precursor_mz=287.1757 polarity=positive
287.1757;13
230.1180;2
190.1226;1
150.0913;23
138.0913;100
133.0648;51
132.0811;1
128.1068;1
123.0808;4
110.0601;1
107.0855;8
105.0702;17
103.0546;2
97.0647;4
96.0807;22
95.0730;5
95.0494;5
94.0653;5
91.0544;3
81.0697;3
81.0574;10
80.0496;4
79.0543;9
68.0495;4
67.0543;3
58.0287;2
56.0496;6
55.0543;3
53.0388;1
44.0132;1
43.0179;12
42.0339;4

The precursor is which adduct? [M+H]+. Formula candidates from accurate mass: C17H22N2O2 (+1.0 ppm), C10H22N8S (-1.4 ppm), C12H25F3N2S (-2.2 ppm), C14H23FN2O3 (-3.0 ppm), C15H27O3P (-4.7 ppm); 10 CHNOPSFCl formulas within 5 ppm. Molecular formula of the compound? C17H22N2O2. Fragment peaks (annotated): 150.0913 C9H12NO+, 138.0913 C8H12NO+, 133.0648 C9H9O+, 105.0702 C8H9+, 96.0807 C6H10N+. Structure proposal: CCC(NC(=O)c1ccc(C)cc1C)c1c(C)noc1C. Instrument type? Orbitrap ID-X. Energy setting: NCE 20/30/60 merged.
